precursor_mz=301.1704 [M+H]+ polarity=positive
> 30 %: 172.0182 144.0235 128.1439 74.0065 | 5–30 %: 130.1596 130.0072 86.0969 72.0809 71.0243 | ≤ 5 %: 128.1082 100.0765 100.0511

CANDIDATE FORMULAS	C13H24N4O2S (+3.8 ppm), C15H22F2N2O2 (-6.0 ppm), C18H24N2S (-9.6 ppm); 23 CHNOPSFCl formulas within 10 ppm
FORMULA	C13H24N4O2S
PRECURSOR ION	C13H25N4O2S+
FRAGMENTS	144.0235 C4H6N3OS+, 130.1596 C8H20N+, 130.0072 C3H4N3OS+, 128.1439 C8H18N+, 128.1082 C7H14NO+, 100.0511 C3H6N3O+, 86.0969 C5H12N+, 72.0809 C4H10N+
SMILES	CC(C)CN(CC(C)C)C(=O)CSc1n[nH]c(=O)n1C
NAME	2-[(4-methyl-5-oxo-4,5-dihydro-1H-1,2,4-triazol-3-yl)sulfanyl]-N,N-bis(2-methylpropyl)acetamide
INSTRUMENT	Bruker timsTOF Pro 2
COLLISION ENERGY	40 eV
CCS	174.3
